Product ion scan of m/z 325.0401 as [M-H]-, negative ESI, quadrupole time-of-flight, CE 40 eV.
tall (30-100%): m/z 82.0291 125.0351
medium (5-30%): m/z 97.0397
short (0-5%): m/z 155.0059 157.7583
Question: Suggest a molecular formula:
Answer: C14H12ClFN2O4
Question: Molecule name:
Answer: 3-(4-chloro-3-fluorophenyl)-3-[(5-methyl-1,3-oxazol-4-yl)formamido]propanoic acid
Question: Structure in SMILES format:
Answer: Cc1ocnc1C(=O)NC(CC(=O)O)c1ccc(Cl)c(F)c1
